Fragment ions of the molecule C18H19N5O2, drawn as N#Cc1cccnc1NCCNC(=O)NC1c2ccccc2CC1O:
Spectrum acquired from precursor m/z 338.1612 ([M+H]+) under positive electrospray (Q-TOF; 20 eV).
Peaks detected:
1) [133.065,40]
2) [146.072,17]
3) [150.092,27]
4) [163.099,17]
5) [189.078,100]
6) [190.075,3]
7) [206.104,21]
8) [338.161,6]
